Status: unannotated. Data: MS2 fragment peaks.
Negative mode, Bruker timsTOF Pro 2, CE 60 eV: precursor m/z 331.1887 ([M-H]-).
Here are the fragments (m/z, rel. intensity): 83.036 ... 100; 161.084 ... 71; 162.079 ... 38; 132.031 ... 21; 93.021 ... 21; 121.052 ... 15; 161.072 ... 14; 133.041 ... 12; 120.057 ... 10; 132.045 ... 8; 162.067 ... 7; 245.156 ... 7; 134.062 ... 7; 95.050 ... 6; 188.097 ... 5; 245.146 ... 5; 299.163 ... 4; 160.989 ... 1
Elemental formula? C16H24N6O2
Translate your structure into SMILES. CCc1cc(NC2CCN(C(=O)CCOC)CC2)n2ncnc2n1
